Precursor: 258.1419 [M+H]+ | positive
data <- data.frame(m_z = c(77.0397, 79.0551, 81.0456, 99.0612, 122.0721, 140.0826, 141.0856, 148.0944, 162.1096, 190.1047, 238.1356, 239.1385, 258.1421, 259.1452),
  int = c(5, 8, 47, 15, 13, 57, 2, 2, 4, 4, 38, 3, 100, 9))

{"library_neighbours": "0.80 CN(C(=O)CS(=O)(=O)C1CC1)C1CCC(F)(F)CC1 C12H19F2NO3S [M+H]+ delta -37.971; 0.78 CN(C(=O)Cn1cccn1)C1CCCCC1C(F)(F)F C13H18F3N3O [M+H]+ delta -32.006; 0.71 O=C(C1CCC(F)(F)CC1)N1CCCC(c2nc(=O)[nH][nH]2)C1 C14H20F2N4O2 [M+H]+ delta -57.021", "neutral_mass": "257.1340", "formula": "C12H17F2N3O", "rdbe": "5", "groups": "amide, pyrazole", "smiles": "CN(C(=O)Cn1cccn1)C1CCC(F)(F)CC1", "instrument": "Bruker timsTOF Pro 2", "collision_energy": "stepped 20/40/60 eV", "ccs": "158.4"}
